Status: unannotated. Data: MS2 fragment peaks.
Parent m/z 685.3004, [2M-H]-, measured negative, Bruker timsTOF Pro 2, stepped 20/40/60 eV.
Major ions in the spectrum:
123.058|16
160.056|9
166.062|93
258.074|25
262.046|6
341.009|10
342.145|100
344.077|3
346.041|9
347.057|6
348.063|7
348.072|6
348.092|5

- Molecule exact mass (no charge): 343.1532
- Identify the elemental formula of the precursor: C36H41N6O8-
- Fragmentation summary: 342.145 C18H20N3O4-; 166.062 C7H8N3O2-; 123.058 C6H7N2O-
- m/z 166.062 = C7H8N3O2-
- Determine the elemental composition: C18H21N3O4
- Degrees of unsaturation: 10
- Substructure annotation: carboxylic acid, amide, benzene ring
- Identify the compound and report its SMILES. CCC(CNC(=O)c1c(C)c(C)n[nH]c1=O)(C(=O)O)c1ccccc1
